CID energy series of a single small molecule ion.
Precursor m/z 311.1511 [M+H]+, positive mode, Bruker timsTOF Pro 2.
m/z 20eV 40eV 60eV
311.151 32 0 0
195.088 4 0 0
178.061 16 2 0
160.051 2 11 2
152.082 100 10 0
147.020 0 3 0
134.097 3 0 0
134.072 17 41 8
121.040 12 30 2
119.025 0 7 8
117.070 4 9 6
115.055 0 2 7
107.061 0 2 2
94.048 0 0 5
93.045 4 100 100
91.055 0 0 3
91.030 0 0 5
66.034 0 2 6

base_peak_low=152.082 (C7H10N3O+); base_peak_high=93.045 (C5H5N2+)
{"fragments": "178.061 C8H8N3O2+, 160.051 C8H6N3O+, 152.082 C7H10N3O+, 134.072 C7H8N3+, 121.040 C6H5N2O+, 93.045 C5H5N2+", "formula": "C17H18N4O2", "smiles": "CNC(=O)c1cccc(NC(=O)NC2Cc3ccccc3C2)n1"}
